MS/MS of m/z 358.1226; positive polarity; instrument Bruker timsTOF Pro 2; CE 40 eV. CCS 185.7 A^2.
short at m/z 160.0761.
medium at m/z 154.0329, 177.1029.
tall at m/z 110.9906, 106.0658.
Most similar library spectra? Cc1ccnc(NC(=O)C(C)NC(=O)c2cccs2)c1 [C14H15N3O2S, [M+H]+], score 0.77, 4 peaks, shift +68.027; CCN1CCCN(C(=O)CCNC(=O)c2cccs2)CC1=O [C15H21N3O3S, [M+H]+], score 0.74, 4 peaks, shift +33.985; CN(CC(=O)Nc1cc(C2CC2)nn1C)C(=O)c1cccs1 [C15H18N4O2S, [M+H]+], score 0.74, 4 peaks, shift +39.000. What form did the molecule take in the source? [M+H]+. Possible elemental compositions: C18H19N3O3S (+1.7 ppm), C17H24ClNO3S (-3.4 ppm), C19H12FN7 (+4.2 ppm), C19H20NO4P (+6.5 ppm); 86 CHNOPSFCl formulas within 10 ppm. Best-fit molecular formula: C18H19N3O3S. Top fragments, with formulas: 177.1029 C10H13N2O+, 160.0761 C10H10NO+, 154.0329 C7H8NOS+, 110.9906 C5H3OS+, 106.0658 C7H8N+. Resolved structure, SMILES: CC(NC(=O)c1cccs1)C(=O)NC1CCN(c2ccccc2)C1=O. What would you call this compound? N-(2-oxo-1-phenylpyrrolidin-3-yl)-2-[(thiophen-2-yl)formamido]propanamide.
